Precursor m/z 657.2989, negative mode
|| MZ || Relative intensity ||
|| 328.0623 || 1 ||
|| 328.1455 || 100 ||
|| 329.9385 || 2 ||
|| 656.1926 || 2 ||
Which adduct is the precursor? [2M-H]-. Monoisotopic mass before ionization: 329.1540. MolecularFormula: C18H20FN3O2. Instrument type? Bruker timsTOF Pro 2. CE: 20 eV.
